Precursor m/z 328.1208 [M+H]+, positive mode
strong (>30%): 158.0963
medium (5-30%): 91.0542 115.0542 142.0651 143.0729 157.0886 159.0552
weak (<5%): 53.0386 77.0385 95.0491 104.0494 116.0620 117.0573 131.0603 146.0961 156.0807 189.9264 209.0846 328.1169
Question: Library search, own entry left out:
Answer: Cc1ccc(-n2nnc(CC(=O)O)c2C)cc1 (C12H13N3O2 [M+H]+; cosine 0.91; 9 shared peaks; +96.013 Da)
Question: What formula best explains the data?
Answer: C18H18ClN3O
Question: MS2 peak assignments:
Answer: 158.0963 C11H12N+; 143.0729 C10H9N+; 142.0651 C10H8N+
Question: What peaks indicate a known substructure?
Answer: 91.0542 = benzyl/tropylium; 77.0385 = phenyl
Question: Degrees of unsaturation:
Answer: 11
Question: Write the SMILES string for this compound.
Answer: Cc1cc2cc(CNC(=O)Nc3ccc(Cl)cc3)ccc2n1C
Question: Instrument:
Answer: Orbitrap ID-X, MSn scans merged into one pseudo-MS2
Question: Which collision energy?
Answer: NCE 20/30/40/60 merged
